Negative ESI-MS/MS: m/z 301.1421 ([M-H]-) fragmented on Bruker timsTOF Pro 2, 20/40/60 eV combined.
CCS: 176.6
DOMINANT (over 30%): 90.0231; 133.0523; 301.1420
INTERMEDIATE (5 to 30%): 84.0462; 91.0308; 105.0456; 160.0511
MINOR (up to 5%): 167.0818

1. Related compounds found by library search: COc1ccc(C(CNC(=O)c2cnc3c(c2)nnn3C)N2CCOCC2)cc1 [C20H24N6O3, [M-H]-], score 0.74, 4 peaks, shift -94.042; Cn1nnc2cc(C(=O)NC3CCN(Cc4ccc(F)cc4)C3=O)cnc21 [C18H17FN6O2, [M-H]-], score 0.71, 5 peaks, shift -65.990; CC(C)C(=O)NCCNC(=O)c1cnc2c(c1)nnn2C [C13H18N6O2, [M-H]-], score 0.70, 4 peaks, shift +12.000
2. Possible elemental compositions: C14H18N6O2 (+0.8 ppm), C19H23FS (-3.6 ppm), C9H18F4N6O (+5.1 ppm); 30 CHNOPSFCl formulas within 10 ppm
3. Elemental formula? C14H18N6O2
4. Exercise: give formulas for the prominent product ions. 133.0523 C6H5N4-; 105.0456 C6H5N2-; 84.0462 C4H6NO-
5. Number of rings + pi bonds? 9
6. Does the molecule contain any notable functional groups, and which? amide; lactam; pyridine
7. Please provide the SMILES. CC(CN1CCCC1=O)NC(=O)c1cnc2c(c1)nnn2C
8. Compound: 3-methyl-N-[1-(2-oxopyrrolidin-1-yl)propan-2-yl]-3H-[1,2,3]triazolo[4,5-b]pyridine-6-carboxamide
